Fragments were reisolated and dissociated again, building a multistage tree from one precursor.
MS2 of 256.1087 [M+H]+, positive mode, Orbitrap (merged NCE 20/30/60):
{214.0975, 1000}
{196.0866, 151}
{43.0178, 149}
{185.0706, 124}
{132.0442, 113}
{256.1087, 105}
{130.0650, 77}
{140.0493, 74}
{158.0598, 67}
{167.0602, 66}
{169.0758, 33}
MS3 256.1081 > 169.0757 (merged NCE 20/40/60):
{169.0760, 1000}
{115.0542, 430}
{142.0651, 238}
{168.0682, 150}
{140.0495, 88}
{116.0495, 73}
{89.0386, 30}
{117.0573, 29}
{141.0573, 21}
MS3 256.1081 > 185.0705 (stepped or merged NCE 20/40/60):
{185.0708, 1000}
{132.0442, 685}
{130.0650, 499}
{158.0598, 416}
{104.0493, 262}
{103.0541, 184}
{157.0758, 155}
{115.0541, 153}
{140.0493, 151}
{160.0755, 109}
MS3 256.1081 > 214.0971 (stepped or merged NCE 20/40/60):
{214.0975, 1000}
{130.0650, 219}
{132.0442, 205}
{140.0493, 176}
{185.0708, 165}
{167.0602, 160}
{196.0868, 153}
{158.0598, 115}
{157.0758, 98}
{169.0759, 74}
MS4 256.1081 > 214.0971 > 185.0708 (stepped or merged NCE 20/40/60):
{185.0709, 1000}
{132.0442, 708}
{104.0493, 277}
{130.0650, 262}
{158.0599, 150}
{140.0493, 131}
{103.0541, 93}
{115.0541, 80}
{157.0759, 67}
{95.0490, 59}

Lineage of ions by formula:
C14H14N3O2+ -(C3H5NO2)-> C11H9N2+
C14H14N3O2+ -(C3H5NO)-> C11H9N2O+
C14H14N3O2+ -(C2H2O)-> C12H12N3O+ -(CH3N)-> C11H9N2O+
Composition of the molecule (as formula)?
C14H13N3O2
Inferred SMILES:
CC(=O)N1CC(C#N)C2(C1)C(=O)Nc1ccccc12
